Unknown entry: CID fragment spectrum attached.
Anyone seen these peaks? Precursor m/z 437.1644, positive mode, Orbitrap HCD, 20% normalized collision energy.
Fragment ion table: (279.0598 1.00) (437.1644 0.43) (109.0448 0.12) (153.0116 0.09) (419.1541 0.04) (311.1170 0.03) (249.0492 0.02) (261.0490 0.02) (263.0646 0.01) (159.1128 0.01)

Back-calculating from [M+H]+, 437.1644 - 1.0073 yields a neutral mass of 436.1571 Da.
Entry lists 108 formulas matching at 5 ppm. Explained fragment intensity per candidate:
C15H26ClFN8O2S -0.2 ppm, 96%
C14H26FN8O3PS +0.2 ppm, 99%
C19H27ClF2N2O5 -1.2 ppm, 100%
C13H22F2N10O3S +1.4 ppm, 99%
C20H25FN4O4S -2.1 ppm, 100%
Fragments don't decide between C20H25FN4O4S and C19H27ClF2N2O5 here. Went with C20H25FN4O4S (-2.1 ppm, RDBE 10).
Key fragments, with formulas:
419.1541 C20H24FN4O3S+, loss of water (H2O)
311.1170 C13H19N4O3S+, loss of C7H7FO
279.0598 C13H12FN2O2S+, loss of C7H14N2O2
153.0116 C6H5N2OS+, loss of C14H21FN2O3
109.0448 C7H6F+, loss of C13H20N4O4S; fluorobenzyl
Interpreted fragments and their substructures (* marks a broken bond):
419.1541 *Cc1cnc(SCC(=O)N2CCN(C(=O)OCC)CC2)n1Cc1ccc(F)cc1
279.0598 *C(=O)CSc1ncc(CO)n1Cc1ccc(F)cc1
153.0116 *CSc1ncc(CO)n1C*
109.0448 *Cc1ccc(F)cc1
Candidate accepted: CCOC(=O)N1CCN(C(=O)CSc2ncc(CO)n2Cc2ccc(F)cc2)CC1, C20H25FN4O4S.
